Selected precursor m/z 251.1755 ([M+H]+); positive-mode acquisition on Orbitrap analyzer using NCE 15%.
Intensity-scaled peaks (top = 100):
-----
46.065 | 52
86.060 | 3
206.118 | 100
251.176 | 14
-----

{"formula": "C14H22N2O2", "fragments": "206.118 C12H16NO2+; 86.060 C4H8NO+; 46.065 C2H8N+", "class": "Benzenoids > Benzene and substituted derivatives > Phenoxy compounds", "smiles": "CN(C)C(C)c1cccc(OC(=O)N(C)CC)c1", "name": "rivastigmine"}
